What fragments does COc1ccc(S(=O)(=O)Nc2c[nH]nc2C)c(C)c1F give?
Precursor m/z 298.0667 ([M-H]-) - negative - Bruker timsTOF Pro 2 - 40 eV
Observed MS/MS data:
tall [30-100%]: 152.0518, 139.0566 [C8H8FO-], 124.0334, 150.0358
medium [5-30%]: 119.0505 [C8H7O-], 140.0278, 203.0177, 189.0020, 125.0409 [C7H6FO-], 166.0676, 218.0735, 198.0671
Ion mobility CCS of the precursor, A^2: 164.6
